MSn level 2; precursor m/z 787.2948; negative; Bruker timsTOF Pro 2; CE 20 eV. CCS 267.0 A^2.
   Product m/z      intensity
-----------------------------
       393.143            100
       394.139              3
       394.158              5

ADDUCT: [2M-H]-
NEUTRAL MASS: 394.1504
FORMULA: C20H21F3N2O3
